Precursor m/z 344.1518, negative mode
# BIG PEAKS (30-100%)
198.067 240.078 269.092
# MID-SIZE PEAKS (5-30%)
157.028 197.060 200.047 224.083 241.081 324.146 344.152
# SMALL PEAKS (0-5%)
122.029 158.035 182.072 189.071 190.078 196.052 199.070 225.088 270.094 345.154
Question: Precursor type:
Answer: [M-H]-
Question: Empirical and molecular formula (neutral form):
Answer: C17H20FN5O2
Question: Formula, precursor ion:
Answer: C17H19FN5O2-
Question: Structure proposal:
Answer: Fc1ccc(-n2nnnc2C2CC2)cc1NC(=O)C(C)OCC1CC1
Question: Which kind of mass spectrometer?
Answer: Bruker timsTOF Pro 2
Question: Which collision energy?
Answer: stepped 20/40/60 eV
Question: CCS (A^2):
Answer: 184.3
